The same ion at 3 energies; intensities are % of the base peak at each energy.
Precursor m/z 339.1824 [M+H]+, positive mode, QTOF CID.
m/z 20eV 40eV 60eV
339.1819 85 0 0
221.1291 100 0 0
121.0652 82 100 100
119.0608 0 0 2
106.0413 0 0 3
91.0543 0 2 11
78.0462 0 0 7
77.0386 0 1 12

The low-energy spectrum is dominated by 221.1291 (C12H17N2O2+), the high-energy spectrum by 121.0652 (C8H9O+).
Which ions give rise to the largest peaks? 221.1291 C12H17N2O2+; 121.0652 C8H9O+; 91.0543 C7H7+; 77.0386 C6H5+
Top-ranked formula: C19H22N4O2
Can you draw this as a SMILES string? COc1ccc(CNC(=O)NCCCn2cnc3ccccc32)cc1
